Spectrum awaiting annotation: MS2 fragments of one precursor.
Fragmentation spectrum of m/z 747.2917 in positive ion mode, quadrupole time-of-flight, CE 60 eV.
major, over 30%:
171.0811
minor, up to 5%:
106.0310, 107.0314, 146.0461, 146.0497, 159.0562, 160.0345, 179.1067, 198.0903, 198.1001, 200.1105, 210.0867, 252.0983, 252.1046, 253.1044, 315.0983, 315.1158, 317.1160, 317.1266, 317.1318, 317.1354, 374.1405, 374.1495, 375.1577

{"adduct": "[2M+H]+", "formula": "C22H19N3O3", "groups": "amide, methoxy, benzene ring, pyridine", "smiles": "COc1ccc2cc(CN(C)C(=O)c3cc(-c4cccnc4)on3)ccc2c1"}
